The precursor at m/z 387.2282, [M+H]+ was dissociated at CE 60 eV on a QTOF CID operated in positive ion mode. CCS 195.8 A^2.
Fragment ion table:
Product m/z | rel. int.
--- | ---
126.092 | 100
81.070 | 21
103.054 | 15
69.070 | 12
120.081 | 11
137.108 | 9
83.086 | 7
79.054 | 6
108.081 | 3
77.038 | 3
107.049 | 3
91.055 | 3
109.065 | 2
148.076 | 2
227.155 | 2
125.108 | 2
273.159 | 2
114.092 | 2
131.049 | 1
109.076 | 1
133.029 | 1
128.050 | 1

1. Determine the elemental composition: C22H30N2O4
2. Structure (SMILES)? O=C(NCC(C(=O)O)c1ccccc1)C1CCC(NC(=O)C2CCCC2)CC1
